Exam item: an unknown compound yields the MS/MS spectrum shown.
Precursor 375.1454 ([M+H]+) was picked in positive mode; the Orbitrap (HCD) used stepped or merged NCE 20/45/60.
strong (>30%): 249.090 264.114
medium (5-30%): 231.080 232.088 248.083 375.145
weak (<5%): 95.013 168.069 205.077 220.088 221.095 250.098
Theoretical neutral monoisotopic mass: 374.1379
Assignment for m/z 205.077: C14H9N2+
Formula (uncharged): C21H18N4O3
Which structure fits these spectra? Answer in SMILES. COc1ccc2c(n1)c(CCNC(=O)c1ccco1)c1n2Cc2cccnc2-1
Compound: nmdpef
